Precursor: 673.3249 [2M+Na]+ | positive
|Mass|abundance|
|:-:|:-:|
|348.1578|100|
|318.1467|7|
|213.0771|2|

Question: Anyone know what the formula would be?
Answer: C20H23NO3
Question: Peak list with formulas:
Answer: 348.1578 C20H23NNaO3+; 318.1467 C19H21NNaO2+
Question: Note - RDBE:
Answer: 10
Question: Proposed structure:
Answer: Cc1ccc(CN(CCO)C(=O)C2OCCc3ccccc32)cc1
Question: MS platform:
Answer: Bruker timsTOF Pro 2
Question: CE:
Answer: 60 eV
Question: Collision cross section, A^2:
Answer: 260.5
